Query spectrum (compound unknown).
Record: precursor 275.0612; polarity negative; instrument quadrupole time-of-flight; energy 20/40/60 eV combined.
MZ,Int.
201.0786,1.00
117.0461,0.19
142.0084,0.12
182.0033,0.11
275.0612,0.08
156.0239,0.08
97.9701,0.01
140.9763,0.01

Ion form [M-H]-; neutral M computed as 275.0612 + 1.0073 = 276.0685.
Entry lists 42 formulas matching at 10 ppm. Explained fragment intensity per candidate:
C12H12N4O2S +1.4 ppm, 100%
C9H13FN4O3S -2.8 ppm, 100%
C11H14ClFN2O3 +2.8 ppm, 100%
C10H17N2O3PS -4.6 ppm, 100%
C11H17ClN2O2S -5.3 ppm, 100%
Tied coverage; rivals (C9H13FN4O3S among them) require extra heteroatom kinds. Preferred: C12H12N4O2S, +1.4 ppm, RDBE 9.
Candidate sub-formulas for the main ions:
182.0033 C6H4N3O2S-, loss of C6H7N
156.0239 C5H6N3OS-, loss of C7H5NO
142.0084 C4H4N3OS-, loss of C8H7NO
The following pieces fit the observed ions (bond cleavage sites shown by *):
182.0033 *C(=O)CSc1nc(=O)c(C)n[nH]1
156.0239 *CSc1nc(=O)c(C)n[nH]1
142.0084 *Sc1nc(=O)c(C)n[nH]1
The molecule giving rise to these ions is c1cccc(NC(=O)CSc2nc(=O)c(C)n[nH]2)c1 (C12H12N4O2S).
